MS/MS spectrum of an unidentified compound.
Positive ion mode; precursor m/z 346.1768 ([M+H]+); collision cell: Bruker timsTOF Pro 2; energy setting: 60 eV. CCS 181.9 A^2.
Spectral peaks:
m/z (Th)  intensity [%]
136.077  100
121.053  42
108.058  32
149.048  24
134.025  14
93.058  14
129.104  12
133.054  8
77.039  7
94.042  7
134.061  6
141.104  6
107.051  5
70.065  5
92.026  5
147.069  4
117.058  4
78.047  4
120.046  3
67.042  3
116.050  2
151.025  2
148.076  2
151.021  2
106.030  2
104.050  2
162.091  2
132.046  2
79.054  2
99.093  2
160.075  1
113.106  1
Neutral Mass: 345.1689
Precursor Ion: C18H24N3O4+
Fragments: 149.048 C8H7NO2+; 136.077 C8H10NO+; 134.025 C7H4NO2+; 133.054 C8H7NO+; 129.104 C6H13N2O+; 121.053 C7H7NO+; 93.058 C6H7N+; 77.039 C6H5+
Diagnostic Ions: 77.039 = phenyl, 70.065 = pyrrolinium (proline/pyrrolidine immonium)
Formula: C18H23N3O4
Rdbe: 9
Groups: amide; lactam; methoxy; benzene ring
Smiles: COc1ccc(N2CC(C(=O)N(C)C3CCN(C)C3=O)CC2=O)cc1
